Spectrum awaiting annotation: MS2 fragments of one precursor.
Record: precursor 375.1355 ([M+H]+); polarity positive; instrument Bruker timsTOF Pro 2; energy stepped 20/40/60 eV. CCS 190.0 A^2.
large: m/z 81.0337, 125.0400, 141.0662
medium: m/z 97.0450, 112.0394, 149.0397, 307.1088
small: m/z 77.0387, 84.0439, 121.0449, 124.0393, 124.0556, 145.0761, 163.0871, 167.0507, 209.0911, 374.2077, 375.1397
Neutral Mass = 374.1278
Precursor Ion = C19H20FN2O5+
Fragments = 141.0662 C6H9N2O2+; 112.0394 C5H6NO2+; 81.0337 C5H5O+
Formula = C19H19FN2O5
Smiles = O=C(O)CC(NC(=O)C1CC(=O)N(Cc2ccco2)C1)c1ccc(F)cc1
